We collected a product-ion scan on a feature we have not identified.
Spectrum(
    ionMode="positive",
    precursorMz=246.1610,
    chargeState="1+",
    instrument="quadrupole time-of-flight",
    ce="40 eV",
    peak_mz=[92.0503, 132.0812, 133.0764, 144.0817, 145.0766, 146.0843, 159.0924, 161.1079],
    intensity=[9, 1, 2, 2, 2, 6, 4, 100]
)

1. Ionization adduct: [M+H]+
2. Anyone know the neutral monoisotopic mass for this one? 245.1528
3. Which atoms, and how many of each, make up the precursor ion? C14H20N3O+
4. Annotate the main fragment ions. 161.1079 C10H13N2+; 146.0843 C9H10N2+; 92.0503 C6H6N+
5. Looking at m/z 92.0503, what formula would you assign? C6H6N+
6. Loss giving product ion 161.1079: C4H7NO
7. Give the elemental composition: C14H19N3O
8. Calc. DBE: 7
9. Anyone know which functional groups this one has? amide, aniline nitrogen, pyridine, pyrrolidine
10. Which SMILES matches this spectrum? Cc1cccc(N2CCCC2C(=O)NC2CC2)n1
11. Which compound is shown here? N-cyclopropyl-1-(6-methylpyridin-2-yl)pyrrolidine-2-carboxamide
